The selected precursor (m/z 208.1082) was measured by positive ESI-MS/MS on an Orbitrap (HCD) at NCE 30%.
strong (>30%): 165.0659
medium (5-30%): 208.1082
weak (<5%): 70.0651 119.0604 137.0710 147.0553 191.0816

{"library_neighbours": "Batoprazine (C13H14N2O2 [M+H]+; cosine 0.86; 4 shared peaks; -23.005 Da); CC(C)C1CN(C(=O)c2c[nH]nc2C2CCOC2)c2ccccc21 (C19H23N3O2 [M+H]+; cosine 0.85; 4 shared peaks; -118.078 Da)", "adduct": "[M+H]+", "neutral_mass": "207.1008", "candidate_formulas": "C10H13N3O2 (+0.7 ppm), C7H14FN3O3 (-4.8 ppm), C5H14ClN7 (+4.8 ppm)", "formula": "C10H13N3O2", "fragments": "191.0816 C10H11N2O2+; 165.0659 C8H9N2O2+; 70.0651 C4H8N+", "neutral_losses": "H3N (ammonia) to 191.0816", "rdbe": "6", "smiles": "O=C(O)c1ccc(N2CCNCC2)nc1"}
